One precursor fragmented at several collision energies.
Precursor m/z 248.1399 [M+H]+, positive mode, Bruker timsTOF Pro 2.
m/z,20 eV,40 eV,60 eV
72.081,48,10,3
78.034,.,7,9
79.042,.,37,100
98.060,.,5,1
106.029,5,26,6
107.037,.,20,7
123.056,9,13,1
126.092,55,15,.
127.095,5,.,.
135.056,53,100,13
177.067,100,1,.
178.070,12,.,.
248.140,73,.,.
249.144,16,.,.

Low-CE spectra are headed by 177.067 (C9H9N2O2+); high-CE spectra are headed by 79.042 (C5H5N+).
FRAGMENTS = 177.067 C9H9N2O2+, 135.056 C7H7N2O+, 126.092 C7H12NO+, 123.056 C6H7N2O+, 107.037 C6H5NO+, 106.029 C6H4NO+, 79.042 C5H5N+, 72.081 C4H10N+
FORMULA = C13H17N3O2
SMILES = C1CCN(C(=O)CCNC(=O)c2ccncc2)C1
